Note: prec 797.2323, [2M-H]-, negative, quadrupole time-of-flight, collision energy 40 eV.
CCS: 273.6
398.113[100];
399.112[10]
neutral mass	399.1195
formula	C21H16F3N3O2
